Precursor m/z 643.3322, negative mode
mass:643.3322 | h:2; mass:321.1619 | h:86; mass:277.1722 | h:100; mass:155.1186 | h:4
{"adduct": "[2M-H]-", "neutral_mass": "322.1693", "formula": "C17H23FN2O3", "rdbe": "7", "groups": "carboxylic acid; amide; primary amine; benzene ring; pyrrolidine; aryl fluoride", "name": "rac-2-[(3R,4S)-3-amino-4-(3-fluorophenyl)pyrrolidine-1-carbonyl]-2-ethylbutanoic acid", "smiles": "CCC(CC)(C(=O)O)C(=O)N1CC(N)C(c2cccc(F)c2)C1", "instrument": "Bruker timsTOF Pro 2", "collision_energy": "20 eV", "ccs": "248.0"}
